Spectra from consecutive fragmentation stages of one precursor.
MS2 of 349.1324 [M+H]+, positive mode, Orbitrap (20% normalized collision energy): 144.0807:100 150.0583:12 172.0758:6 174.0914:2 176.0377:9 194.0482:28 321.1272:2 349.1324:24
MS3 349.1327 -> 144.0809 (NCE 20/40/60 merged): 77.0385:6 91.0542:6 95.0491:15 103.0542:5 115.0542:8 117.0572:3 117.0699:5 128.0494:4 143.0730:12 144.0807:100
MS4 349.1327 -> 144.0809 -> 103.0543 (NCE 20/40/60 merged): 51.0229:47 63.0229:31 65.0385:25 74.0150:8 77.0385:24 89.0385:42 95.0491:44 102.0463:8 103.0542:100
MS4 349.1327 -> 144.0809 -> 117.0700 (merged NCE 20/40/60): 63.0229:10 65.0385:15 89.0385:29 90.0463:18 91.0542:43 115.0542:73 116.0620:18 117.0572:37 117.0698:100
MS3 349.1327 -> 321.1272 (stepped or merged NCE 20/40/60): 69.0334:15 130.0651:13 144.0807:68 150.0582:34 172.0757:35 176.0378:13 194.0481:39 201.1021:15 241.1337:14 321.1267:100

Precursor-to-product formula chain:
C16H21N4O3S+ -(N2)-> C16H21N2O3S+
Write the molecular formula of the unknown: C16H20N4O3S
Annotated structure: Cc1c(CC(=O)N2CCC(S(C)(=O)=O)C2)nnn1-c1ccccc1
